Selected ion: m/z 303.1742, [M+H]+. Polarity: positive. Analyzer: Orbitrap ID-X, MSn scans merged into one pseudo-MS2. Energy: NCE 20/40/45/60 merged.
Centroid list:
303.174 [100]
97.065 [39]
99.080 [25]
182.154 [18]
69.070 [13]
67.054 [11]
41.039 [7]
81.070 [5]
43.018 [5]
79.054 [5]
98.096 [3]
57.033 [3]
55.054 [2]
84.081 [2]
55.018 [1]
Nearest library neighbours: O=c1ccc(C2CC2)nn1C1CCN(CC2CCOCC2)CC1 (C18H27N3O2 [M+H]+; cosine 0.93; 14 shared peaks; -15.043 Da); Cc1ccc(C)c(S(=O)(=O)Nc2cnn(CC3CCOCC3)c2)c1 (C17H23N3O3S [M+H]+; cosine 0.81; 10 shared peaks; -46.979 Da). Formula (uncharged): C14H26N2O3S. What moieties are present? tertiary amine, sulfonamide, piperidine. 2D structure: O=S(=O)(NC1CCN(CC2CCOCC2)CC1)C1CC1.
